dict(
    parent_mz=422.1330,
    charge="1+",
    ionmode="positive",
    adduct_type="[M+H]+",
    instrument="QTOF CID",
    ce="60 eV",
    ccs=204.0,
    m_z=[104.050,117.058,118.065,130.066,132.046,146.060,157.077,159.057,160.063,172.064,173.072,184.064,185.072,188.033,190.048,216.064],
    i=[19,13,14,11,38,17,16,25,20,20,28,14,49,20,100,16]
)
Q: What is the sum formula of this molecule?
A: C20H18F3N3O4
Q: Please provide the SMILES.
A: COCc1nc2cc(NC3CCN(c4cccc(OC(F)(F)F)c4)C3=O)ccc2o1
